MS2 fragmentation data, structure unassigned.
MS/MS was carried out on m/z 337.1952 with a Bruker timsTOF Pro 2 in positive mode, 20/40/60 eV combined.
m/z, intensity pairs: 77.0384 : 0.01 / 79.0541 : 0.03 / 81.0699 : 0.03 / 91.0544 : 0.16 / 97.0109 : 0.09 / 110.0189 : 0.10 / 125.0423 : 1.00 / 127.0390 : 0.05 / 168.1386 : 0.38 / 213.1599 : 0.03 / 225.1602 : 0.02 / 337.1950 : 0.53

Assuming [M+H]+, subtracting the adduct gives 337.1952 - 1.0073 = 336.1879 Da for the neutral.
Neutral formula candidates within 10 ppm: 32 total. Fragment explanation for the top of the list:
C15H29FN2O3S -1.1 ppm, 91%
C18H28N2O2S +2.3 ppm, 97%
C11H25FN8OS +6.9 ppm, 97%
Parsimony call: C18H28N2O2S (+2.3 ppm, RDBE 6) beats C11H25FN8OS, which covers the fragments equally but needs more heteroatom kinds.
Working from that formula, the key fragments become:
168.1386 C10H18NO+, loss of C8H11NOS
125.0423 C7H9S+, loss of C11H20N2O2
110.0189 C6H6S+, loss of C12H23N2O2
97.0109 C5H5S+, loss of C13H24N2O2
91.0544 C7H7+, loss of C11H22N2O2S
Bond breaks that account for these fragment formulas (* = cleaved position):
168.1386 *CN1CCC2(CCOCC2)CC1
125.0423 *Cc1ccc(CC)s1
110.0189 *c1ccc(CC)s1
The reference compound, CCc1ccc(CNC(=O)CN2CCC3(CCOCC3)CC2)s1, has the formula C18H28N2O2S.
